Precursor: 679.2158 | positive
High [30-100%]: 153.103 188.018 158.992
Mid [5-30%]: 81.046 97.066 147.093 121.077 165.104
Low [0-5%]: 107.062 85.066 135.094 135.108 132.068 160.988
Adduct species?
[2M+H]+
Top-ranked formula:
C15H18FN3O3S
Structure, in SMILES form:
O=S(=O)(NCC1CCCOC1c1cn[nH]c1)c1ccccc1F
Annotated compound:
2-fluoro-N-{[(2R,3S)-2-(1H-pyrazol-4-yl)oxan-3-yl]methyl}benzene-1-sulfonamide
MS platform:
Bruker timsTOF Pro 2
Energy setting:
60 eV
Collision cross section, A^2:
256.0
